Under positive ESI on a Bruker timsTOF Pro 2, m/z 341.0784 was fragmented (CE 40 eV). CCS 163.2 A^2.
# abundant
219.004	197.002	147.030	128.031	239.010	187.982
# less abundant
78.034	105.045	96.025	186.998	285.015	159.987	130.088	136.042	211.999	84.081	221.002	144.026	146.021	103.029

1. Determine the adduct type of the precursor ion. [M+H]+
2. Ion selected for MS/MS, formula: C12H16F3N2O4S+
3. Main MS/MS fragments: 285.015 C8H8F3N2O4S+; 239.010 C7H6F3N2O2S+; 219.004 C7H5F2N2O2S+; 197.002 C7H5N2O3S+; 78.034 C5H4N+
4. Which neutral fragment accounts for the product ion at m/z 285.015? C4H8
5. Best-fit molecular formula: C12H15F3N2O4S
6. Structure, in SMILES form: CCC(C)N(CC(=O)O)S(=O)(=O)c1cccnc1C(F)(F)F
